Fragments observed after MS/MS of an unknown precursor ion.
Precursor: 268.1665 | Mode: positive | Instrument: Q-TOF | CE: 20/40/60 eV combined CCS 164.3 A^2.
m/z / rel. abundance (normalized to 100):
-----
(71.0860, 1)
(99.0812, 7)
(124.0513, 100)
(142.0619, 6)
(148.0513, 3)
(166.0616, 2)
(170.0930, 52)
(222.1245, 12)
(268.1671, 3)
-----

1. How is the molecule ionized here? [M+H]+
2. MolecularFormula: C13H21N3O3
3. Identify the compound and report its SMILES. CCOC(=O)c1cn(C)nc1NC(=O)CC(C)(C)C
